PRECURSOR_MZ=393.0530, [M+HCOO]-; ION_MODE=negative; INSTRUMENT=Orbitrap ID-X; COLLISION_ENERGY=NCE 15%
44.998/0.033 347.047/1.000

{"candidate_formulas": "C16H14Cl2N4O (+1.0 ppm), C14H12F4N2O2S (-2.2 ppm), C10H15ClF6O4 (-4.3 ppm); 69 CHNOPSFCl formulas within 5 ppm", "formula": "C16H14Cl2N4O", "neutral_losses": "CH2O2 (formic acid from the adduct) to 347.047", "smiles": "c1c(CNc2ncn[nH]2)cccc1OCc1ccc(Cl)cc1Cl", "name": "N-{3-[(2,4-dichlorobenzyl)oxy]benzyl}-1H-1,2,4-triazol-3-amine"}
